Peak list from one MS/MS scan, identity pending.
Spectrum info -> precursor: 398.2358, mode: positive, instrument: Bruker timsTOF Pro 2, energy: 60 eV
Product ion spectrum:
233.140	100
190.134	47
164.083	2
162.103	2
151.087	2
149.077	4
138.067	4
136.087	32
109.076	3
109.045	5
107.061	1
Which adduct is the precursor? [M+H]+. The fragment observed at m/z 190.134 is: C11H16N3+. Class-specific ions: 109.045 = fluorobenzyl. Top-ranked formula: C22H28FN5O. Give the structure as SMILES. C1CC(NC(=O)N2CCCC2c2cccc(F)c2)CCN1c1cc(C)nc(C)n1. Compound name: N-[1-(2,6-dimethylpyrimidin-4-yl)piperidin-4-yl]-2-(3-fluorophenyl)pyrrolidine-1-carboxamide.
